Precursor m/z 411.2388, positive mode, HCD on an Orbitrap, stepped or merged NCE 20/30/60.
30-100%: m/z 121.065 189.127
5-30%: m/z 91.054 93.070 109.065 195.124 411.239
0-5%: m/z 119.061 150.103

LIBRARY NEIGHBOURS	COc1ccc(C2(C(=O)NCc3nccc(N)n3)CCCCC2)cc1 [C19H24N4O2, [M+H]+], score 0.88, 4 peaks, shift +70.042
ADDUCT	[M+H]+
CANDIDATE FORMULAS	C21H32F2N4S (-0.1 ppm), C23H30N4O3 (-0.7 ppm), C15H32ClFN8O2 (-1.4 ppm), C18H30F4N4O2 (+2.5 ppm), C16H36ClN6O2P (-2.6 ppm); 33 CHNOPSFCl formulas within 5 ppm
FORMULA	C23H30N4O3
PRECURSOR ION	C23H31N4O3+
GROUPS	amide; lactam; methoxy; benzene ring; pyrazole
SMILES	COc1ccccc1C1(C(=O)NC2CCCN(c3ccn(C)n3)C2=O)CCCCC1
